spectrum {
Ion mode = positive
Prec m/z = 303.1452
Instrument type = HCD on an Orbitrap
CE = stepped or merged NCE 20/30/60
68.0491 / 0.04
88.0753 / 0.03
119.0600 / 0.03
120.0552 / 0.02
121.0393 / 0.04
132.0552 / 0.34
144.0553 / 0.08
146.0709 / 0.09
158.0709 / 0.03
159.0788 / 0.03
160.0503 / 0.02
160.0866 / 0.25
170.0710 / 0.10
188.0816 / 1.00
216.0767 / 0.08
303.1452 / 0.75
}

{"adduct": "[M+H]+", "formula": "C15H18N4O3", "fragments": "188.0816 C10H10N3O+, 170.0710 C10H8N3+, 160.0866 C9H10N3+, 146.0709 C8H8N3+, 132.0552 C7H6N3+", "groups": "amide, nitrile, pyridine, morpholine", "smiles": "N#Cc1ccnc(N2CCOC(C(=O)N3CCOCC3)C2)c1"}
